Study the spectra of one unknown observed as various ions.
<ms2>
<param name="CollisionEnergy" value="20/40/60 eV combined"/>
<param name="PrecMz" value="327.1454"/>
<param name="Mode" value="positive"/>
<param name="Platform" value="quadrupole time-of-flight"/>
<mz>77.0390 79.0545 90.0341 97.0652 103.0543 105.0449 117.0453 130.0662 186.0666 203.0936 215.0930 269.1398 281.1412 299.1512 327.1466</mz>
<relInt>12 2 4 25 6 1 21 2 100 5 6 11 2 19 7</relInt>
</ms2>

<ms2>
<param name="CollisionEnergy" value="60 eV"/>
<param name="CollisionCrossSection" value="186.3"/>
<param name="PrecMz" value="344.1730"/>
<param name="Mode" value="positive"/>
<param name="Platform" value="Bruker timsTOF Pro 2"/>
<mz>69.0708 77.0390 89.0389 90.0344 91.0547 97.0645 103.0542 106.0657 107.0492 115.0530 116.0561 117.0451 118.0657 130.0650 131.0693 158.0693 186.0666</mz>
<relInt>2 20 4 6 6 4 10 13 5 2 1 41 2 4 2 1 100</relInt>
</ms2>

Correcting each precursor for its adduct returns 343.1647 from 327.1454 as [M+H-NH3]+, 343.1657 from 344.1730 as [M+H]+.
Molecular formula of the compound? C17H21N5O3
Main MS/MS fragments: from the [M+H]+ precursor, 186.0666 C10H8N3O+; 107.0492 C7H7O+; 106.0657 C7H8N+; 97.0645 C6H9O+; 77.0390 C6H5+
Elucidated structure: Cc1nn(-c2ccccc2)nc1C(=O)NCC1(C(N)=O)CCOCC1
